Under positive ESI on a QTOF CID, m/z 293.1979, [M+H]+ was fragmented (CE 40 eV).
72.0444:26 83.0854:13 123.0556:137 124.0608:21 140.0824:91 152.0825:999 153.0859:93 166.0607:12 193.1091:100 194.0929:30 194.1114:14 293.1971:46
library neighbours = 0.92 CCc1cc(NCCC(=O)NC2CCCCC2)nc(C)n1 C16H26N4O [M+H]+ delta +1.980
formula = C15H24N4O2
fragments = 193.1091 C9H13N4O+, 152.0825 C7H10N3O+, 140.0824 C6H10N3O+, 123.0556 C6H7N2O+
smiles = COc1nc(C)cc(NCCC(=O)NC2CCCCC2)n1
